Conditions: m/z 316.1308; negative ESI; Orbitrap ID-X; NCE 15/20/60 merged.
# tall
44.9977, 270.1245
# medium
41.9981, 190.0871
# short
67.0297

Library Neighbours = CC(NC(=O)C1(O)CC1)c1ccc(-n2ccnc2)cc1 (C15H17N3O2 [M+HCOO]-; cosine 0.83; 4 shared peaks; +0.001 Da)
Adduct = [M+HCOO]-
Neutral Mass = 271.1321
Formula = C15H17N3O2
Neutral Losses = CH2O2 (formic acid from the adduct) to 270.1245
Groups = amide; benzene ring; pyrazole
Smiles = C1Oc2ccc(C(=O)NCc3ccn[nH]3)cc2C1(C)C
